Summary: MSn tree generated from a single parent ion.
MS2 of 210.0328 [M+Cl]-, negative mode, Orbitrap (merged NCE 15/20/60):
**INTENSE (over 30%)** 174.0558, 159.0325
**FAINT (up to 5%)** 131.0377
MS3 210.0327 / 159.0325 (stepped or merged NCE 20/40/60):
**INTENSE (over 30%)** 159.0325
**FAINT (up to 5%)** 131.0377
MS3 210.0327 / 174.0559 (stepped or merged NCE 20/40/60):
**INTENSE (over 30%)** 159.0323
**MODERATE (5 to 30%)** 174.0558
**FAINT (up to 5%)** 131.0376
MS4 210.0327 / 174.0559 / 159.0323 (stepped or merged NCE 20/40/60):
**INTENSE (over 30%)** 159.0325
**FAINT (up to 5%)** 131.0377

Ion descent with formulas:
C10H9ClNO2-, minus CH4Cl gives C9H5NO2-
C10H9ClNO2-, minus ClH gives C10H8NO2-, minus CH3 gives C9H5NO2-
- Which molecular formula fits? C10H9NO2
- Which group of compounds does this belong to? Isoquinolones and derivatives
- Candidate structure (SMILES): COc1c[nH]c(=O)c2ccccc12
- Compound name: 4-methoxy-2h-isoquinolin-1-one
